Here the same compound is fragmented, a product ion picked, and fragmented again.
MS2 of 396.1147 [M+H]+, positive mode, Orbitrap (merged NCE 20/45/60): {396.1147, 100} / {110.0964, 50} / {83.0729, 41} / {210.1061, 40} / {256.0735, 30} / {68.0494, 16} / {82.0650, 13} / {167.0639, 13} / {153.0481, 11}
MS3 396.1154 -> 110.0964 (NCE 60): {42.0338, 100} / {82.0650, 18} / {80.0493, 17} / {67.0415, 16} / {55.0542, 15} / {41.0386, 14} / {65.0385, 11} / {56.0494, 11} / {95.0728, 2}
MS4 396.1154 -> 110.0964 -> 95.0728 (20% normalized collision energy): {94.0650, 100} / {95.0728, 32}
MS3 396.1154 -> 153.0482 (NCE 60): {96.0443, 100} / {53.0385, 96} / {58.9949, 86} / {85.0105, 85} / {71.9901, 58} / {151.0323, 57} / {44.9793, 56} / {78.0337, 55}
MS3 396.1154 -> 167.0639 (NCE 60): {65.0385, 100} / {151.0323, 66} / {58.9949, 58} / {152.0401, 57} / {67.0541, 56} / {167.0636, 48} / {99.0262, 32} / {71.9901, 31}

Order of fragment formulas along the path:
C18H23ClN3O3S+ -(C11H11ClN2O3S)-> C7H12N+ -(CH3)-> C6H9N+
C18H23ClN3O3S+ -(C11H14ClNO3)-> C7H9N2S+
C18H23ClN3O3S+ -(C10H12ClNO3)-> C8H11N2S+
FORMULA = C18H22ClN3O3S
SMILES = COC(=O)c1ccc(OCCN2CCCC(c3nnc(C)s3)C2)c(Cl)c1
